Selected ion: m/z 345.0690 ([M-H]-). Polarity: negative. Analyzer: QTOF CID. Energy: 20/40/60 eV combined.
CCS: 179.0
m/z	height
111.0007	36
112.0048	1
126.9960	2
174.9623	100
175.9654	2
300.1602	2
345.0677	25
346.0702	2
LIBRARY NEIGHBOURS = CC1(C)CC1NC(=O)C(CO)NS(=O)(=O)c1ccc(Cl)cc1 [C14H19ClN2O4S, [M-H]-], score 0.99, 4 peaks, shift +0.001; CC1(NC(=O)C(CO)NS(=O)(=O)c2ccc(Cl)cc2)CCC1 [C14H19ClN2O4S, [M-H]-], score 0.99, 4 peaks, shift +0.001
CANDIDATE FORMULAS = C14H19ClN2O4S (+2.5 ppm), C16H17ClF2O4 (-6.0 ppm), C9H13F3N4O7 (+7.6 ppm); 118 CHNOPSFCl formulas within 10 ppm
FORMULA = C14H19ClN2O4S
FRAGMENTS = 174.9623 C6H4ClO2S-; 111.0007 C6H4Cl-
SMILES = CC(C)=CCNC(=O)C(CO)NS(=O)(=O)c1ccc(Cl)cc1
NAME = 2-(4-chlorobenzenesulfonamido)-3-hydroxy-N-(3-methylbut-2-en-1-yl)propanamide
